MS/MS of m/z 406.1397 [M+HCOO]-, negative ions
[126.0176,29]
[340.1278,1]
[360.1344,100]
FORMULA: C16H19F4N3O2
FRAGMENTS: 360.1344 C16H18F4N3O2-, 126.0176 C3H3F3NO-
SMILES: O=C(CC(F)(F)F)NCCC(=O)N1CCN(c2ccc(F)cc2)CC1
INSTRUMENT: Bruker timsTOF Pro 2
COLLISION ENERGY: 20 eV
CCS: 191.0
